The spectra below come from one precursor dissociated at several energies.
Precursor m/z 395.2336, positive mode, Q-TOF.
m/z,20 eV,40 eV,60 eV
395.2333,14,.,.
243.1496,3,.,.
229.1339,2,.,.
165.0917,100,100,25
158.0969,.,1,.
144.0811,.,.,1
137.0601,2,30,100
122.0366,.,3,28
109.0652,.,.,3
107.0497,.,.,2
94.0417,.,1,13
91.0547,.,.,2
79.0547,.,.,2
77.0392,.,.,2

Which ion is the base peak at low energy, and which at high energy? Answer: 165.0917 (C10H13O2+) and 137.0601 (C8H9O2+), respectively.
Adduct: [M+H]+
Fragments: 165.0917 C10H13O2+; 137.0601 C8H9O2+; 122.0366 C7H6O2+; 94.0417 C6H6O+
Formula: C24H30N2O3
Smiles: CCOc1cc(CN2CC(CCN3CCCC3=O)c3ccccc32)ccc1OC
Name: 1-(2-{1-[(3-ethoxy-4-methoxyphenyl)methyl]-2,3-dihydro-1H-indol-3-yl}ethyl)pyrrolidin-2-one
